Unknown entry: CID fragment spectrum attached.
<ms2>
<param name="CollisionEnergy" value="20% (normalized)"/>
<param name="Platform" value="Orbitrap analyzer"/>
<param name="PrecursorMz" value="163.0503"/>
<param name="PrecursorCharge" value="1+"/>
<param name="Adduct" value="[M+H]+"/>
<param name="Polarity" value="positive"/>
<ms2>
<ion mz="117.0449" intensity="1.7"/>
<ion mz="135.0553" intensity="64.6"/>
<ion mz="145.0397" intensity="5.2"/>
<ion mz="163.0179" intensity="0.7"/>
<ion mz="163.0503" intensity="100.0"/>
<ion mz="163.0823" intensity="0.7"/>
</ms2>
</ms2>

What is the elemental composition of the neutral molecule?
C8H6N2O2
Identify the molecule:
1H-pyrrolo[3,2-b]pyridine-5-carboxylic acid
SMILES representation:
c1(C(=O)O)ccc2[nH]ccc2n1
